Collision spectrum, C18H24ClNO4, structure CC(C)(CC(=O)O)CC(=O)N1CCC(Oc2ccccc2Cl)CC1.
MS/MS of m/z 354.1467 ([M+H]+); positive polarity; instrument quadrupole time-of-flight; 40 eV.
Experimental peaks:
strong (>30%): 238.0636 [C12H13ClNO2+] 308.1419 [C17H23ClNO2+]
medium (5-30%): 84.0815 [C5H10N+] 110.0605 [C6H8NO+] 166.1232 [C10H16NO+] 181.1465 [C11H19NO+] 212.0843 [C11H15ClNO+] 336.1365 [C18H23ClNO3+]
Ion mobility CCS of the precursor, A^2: 182.8
